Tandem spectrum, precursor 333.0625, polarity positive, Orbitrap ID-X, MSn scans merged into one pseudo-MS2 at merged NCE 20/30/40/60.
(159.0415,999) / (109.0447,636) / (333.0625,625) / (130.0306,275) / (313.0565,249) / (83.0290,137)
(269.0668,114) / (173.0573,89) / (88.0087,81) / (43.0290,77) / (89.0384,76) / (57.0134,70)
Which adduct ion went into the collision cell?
[M+H]+
What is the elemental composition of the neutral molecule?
C12H11F3N4O2S
Annotated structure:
COC(=O)Nc1nc(SCc2cccc(C(F)(F)F)c2)n[nH]1
Any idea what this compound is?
methyl 5-{[3-(trifluoromethyl)benzyl]sulfanyl}-4H-1,2,4-triazol-3-ylcarbamate
